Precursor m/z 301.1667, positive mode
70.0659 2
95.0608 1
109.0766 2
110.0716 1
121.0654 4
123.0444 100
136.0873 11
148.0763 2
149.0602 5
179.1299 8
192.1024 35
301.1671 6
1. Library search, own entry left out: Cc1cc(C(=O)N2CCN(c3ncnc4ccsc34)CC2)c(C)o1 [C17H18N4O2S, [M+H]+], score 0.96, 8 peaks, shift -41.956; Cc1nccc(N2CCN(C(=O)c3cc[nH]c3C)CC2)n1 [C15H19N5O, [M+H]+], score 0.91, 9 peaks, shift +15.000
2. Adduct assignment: [M+H]+
3. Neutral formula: C16H20N4O2
4. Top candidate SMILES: Cc1nccc(N2CCN(C(=O)c3c(C)coc3C)CC2)n1
5. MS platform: Bruker timsTOF Pro 2
6. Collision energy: 40 eV
7. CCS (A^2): 176.1
